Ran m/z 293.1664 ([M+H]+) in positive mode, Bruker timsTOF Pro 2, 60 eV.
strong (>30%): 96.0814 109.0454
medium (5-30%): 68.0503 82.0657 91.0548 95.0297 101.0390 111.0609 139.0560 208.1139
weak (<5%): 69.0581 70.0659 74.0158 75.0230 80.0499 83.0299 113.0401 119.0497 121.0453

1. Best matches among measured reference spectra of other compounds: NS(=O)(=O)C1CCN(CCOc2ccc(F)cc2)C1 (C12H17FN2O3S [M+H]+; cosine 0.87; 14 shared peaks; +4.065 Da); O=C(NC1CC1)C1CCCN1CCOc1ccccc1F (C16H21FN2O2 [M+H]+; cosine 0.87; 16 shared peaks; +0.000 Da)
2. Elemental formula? C16H21FN2O2
3. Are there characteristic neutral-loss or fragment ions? 109.0454 = fluorobenzyl
4. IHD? 7
5. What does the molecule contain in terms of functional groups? amide; tertiary amine; benzene ring; pyrrolidine; aryl fluoride
6. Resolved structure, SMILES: C(=O)(NC1CC1)C1CCCN1CCOc1cccc(F)c1
